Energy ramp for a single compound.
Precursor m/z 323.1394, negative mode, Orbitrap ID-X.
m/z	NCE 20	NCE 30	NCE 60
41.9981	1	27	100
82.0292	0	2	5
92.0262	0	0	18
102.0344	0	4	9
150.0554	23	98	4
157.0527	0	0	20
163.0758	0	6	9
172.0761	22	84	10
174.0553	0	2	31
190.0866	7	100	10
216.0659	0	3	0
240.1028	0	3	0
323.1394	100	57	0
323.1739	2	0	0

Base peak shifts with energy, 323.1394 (C19H19N2O3-) first, then 41.9981 (CNO-) at the top of the ramp.
Adduct	[M-H]-
Formula	C19H20N2O3
Smiles	COc1cccc(C(=O)NC2CCC(=O)NC2c2ccccc2)c1
